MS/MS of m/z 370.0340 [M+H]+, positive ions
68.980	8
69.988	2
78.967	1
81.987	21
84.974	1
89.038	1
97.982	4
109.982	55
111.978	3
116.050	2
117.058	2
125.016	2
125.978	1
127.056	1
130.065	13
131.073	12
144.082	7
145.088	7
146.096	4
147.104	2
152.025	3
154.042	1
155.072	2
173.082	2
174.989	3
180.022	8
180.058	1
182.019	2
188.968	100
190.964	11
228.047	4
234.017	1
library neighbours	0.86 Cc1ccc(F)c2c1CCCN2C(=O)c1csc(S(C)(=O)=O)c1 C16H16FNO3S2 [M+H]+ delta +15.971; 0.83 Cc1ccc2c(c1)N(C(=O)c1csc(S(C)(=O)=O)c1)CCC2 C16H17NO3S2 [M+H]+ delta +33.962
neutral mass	369.0260
candidate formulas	C9H14Cl2N7O3P (-1.5 ppm), C16H16ClNO3S2 (+1.9 ppm), C19H7ClF3N3 (-3.6 ppm), C13H15Cl2F2N3OS (-3.7 ppm); 151 CHNOPSFCl formulas within 10 ppm
formula	C16H16ClNO3S2
fragments	188.968 C6H5O3S2+, 180.022 C9H7ClNO+, 131.073 C9H9N+, 130.065 C9H8N+, 81.987 C4H2S+
rdbe	9
name	6-chloro-1-(5-methanesulfonylthiophene-3-carbonyl)-8-methyl-1,2,3,4-tetrahydroquinoline
smiles	Cc1cc(Cl)cc2c1N(C(=O)c1csc(S(C)(=O)=O)c1)CCC2
instrument	Bruker timsTOF Pro 2
collision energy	60 eV
ccs	180.5
